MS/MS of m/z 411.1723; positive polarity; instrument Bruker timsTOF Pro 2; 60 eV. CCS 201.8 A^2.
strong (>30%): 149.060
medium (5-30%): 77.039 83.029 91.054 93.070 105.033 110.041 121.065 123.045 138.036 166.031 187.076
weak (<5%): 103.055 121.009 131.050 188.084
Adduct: [M+H]+
Formula: C23H23FN2O4
Smiles: NC(=O)c1cc(F)cc(C(=O)N2Cc3cc4c(cc3C3(CCCC3)C2)OCCO4)c1
